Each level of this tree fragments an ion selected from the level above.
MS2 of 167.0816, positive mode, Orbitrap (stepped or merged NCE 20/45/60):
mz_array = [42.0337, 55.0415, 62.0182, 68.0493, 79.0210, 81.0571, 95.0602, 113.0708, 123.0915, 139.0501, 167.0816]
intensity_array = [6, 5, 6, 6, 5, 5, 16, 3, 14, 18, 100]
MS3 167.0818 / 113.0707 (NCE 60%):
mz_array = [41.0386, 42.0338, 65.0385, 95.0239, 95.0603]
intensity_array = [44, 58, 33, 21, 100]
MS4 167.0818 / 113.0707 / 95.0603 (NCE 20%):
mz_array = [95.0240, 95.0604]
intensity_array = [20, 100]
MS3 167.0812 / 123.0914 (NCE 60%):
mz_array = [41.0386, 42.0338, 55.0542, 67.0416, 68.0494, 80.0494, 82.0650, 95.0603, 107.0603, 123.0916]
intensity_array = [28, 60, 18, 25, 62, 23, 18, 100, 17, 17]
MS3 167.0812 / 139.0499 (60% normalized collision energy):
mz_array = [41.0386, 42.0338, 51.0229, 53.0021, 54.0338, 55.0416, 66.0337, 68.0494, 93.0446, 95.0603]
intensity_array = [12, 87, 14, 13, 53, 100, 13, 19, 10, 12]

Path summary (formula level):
C8H11N2O2+, minus C3H2O gives C5H9N2O+, minus H2O gives C5H7N2+
C8H11N2O2+, minus CO2 gives C7H11N2+
C8H11N2O2+, minus C2H4 gives C6H7N2O2+
1. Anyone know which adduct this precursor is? [M+H]+
2. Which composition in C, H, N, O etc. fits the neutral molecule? C8H10N2O2
3. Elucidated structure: C(=O)(O)c1c2c(nn1C)CCC2
